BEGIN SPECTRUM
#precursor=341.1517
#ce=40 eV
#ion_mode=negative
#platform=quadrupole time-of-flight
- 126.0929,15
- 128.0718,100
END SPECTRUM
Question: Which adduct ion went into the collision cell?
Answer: [M-H]-
Question: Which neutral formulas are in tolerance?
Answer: C17H27O5P (-1.9 ppm), C19H22N2O4 (+3.0 ppm), C11H26N4O6S (+4.9 ppm), C14H31ClN2OS2 (+6.8 ppm), C10H21F3N8S (+8.1 ppm); 56 CHNOPSFCl formulas within 10 ppm
Question: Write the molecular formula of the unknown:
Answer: C19H22N2O4
Question: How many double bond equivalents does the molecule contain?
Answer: 10
Question: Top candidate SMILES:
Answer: O=C(O)C1CCCN(C(=O)CCCc2ncc(-c3ccccc3)o2)C1
